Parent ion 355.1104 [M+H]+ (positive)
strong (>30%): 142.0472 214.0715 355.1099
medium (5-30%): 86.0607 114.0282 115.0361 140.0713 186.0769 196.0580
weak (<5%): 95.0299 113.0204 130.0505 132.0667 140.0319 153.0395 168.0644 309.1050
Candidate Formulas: C16H16F2N2O5 (+1.1 ppm), C27H14O (-3.8 ppm), C18H23ClO3S (-7.1 ppm), C10H23N6O2PS2 (-8.6 ppm), C13H24FN2O2PS2 (+8.6 ppm); 113 CHNOPSFCl formulas within 10 ppm
Formula: C16H16F2N2O5
Fragments: 309.1050 C15H15F2N2O3+, 214.0715 C9H12NO5+, 196.0580 C10H8F2NO+, 142.0472 C7H6F2N+, 132.0667 C5H10NO3+, 115.0361 C6H5F2+, 114.0282 C6H4F2+, 86.0607 C4H8NO+
Neutral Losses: CH2O2 (formic acid (or H2O + CO)) to 309.1050
Smiles: O=C(O)C1CN(C(=O)C2CC(=O)N(c3cc(F)cc(F)c3)C2)CCO1
Name: 4-[1-(3,5-difluorophenyl)-5-oxopyrrolidine-3-carbonyl]morpholine-2-carboxylic acid
Instrument: Bruker timsTOF Pro 2
Collision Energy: stepped 20/40/60 eV
Ccs: 178.4
